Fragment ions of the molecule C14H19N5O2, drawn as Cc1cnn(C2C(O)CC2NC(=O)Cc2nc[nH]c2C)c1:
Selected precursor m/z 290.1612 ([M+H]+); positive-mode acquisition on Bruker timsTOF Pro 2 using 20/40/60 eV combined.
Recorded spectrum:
123.0558 -- 1000 = C6H7N2O+
95.0608 -- 745 = C5H7N2+
168.1139 -- 534 = C8H14N3O+
290.1616 -- 263 = C14H20N5O2+
83.0605 -- 94 = C4H7N2+
68.0495 -- 35 = C4H6N+
69.0335 -- 27 = C4H5O+
272.1519 -- 20 = C14H18N5O+
Collision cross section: 175.0
